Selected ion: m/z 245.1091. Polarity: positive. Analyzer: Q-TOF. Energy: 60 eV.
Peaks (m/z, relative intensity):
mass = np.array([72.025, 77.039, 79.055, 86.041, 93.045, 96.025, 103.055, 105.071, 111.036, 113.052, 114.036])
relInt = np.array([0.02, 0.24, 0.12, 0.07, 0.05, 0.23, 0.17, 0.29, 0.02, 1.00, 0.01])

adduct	[M+H]+
formula	C14H13FN2O
smiles	CC(C(=O)Nc1ccncc1F)c1ccccc1
